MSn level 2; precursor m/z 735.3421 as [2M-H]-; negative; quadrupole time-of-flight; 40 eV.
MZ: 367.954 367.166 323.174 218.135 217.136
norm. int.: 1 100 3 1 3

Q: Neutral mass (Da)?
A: 368.1736
Q: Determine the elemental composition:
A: C21H24N2O4
Q: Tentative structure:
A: CC1CN(C(C)C(=O)NCc2ccc(C(=O)O)cc2)Cc2ccccc2O1
